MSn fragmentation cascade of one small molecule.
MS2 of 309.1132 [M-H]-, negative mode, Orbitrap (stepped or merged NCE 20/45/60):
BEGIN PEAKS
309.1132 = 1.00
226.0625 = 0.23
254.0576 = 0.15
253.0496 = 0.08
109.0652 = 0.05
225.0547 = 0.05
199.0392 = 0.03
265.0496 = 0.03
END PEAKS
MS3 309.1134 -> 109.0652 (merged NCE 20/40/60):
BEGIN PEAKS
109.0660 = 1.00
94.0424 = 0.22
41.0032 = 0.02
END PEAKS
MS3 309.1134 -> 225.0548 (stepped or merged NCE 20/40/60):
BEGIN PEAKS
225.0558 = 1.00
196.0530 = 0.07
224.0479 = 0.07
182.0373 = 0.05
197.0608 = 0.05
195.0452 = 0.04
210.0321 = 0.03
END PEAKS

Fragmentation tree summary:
C19H17O4- -(C5H8O)-> C14H9O3-
formula: C19H18O4
np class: Shikimates and Phenylpropanoids > Isoflavonoids
name: Moracin C
smiles: CC(C)=CCc1c(O)cc(-c2cc3ccc(O)cc3o2)cc1O
reported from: Morus alba, Morus cathayana and others
